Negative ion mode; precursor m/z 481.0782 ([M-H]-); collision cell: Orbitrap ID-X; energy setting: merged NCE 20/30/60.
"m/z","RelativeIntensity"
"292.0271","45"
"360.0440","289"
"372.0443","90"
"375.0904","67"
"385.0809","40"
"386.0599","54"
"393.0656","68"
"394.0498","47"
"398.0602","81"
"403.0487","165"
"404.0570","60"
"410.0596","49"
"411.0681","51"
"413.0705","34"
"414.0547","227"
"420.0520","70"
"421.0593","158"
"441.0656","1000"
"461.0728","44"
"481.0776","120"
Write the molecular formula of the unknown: C23H14ClF3N6O
Which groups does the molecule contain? benzene ring, pyridine, pyrimidine, trifluoromethyl, aryl chloride
SMILES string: [O-][n+]1cccc(-c2nc3c(Cl)cccc3cc2C(Nc2ncnc3cccnc23)C(F)(F)F)c1
What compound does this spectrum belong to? Seletalisib
